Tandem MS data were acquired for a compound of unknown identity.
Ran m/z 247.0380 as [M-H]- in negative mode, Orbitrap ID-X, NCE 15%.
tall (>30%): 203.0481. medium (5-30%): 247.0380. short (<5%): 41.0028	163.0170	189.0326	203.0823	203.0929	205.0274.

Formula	C11H8F4O2
Smiles	O=C(O)C1(c2cc(F)cc(C(F)(F)F)c2)CC1
